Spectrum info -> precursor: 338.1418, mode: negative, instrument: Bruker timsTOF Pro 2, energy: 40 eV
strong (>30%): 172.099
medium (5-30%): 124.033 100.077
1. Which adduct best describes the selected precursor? [M-H]-
2. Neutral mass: 339.1482
3. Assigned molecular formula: C17H22FNO5
4. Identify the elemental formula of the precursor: C17H21FNO5-
5. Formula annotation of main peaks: 172.099 C8H14NO3-, 124.033 C7H5FO-, 100.077 C5H10NO-
6. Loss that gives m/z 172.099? C9H7FO2
7. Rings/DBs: 7
8. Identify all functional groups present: carboxylic acid, amide, methoxy, benzene ring, aryl fluoride
9. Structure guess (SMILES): COc1ccc(CC(=O)N(CCC(=O)O)C2CCOCC2)cc1F
